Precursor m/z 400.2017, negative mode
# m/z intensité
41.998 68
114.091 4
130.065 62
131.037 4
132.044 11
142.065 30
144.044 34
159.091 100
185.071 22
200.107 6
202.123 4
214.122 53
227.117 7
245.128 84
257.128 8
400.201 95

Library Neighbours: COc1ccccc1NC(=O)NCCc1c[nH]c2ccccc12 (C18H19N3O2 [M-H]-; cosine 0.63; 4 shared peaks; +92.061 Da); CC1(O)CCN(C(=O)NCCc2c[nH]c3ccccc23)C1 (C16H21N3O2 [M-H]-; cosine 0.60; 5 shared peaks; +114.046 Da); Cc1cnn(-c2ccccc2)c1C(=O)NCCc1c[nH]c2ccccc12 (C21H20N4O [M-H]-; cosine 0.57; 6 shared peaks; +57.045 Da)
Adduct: [M-H]-
Candidate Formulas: C10H25F6N9O (+0.9 ppm), C18H32N3O5P (+2.5 ppm), C25H27N3O2 (-3.4 ppm); 38 CHNOPSFCl formulas within 5 ppm
Formula: C25H27N3O2
Diagnostic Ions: 41.998 = cyanate
Rdbe: 14
Class: Organic acids and derivatives > Carboxylic acids and derivatives > Amino acids, peptides, and analogues
Smiles: CC(C)CC(C(=O)N1CCc2[nH]c3ccccc3c2C1)N1Cc2ccccc2C1=O
Instrument: Orbitrap ID-X
Collision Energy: stepped or merged NCE 20/30/60
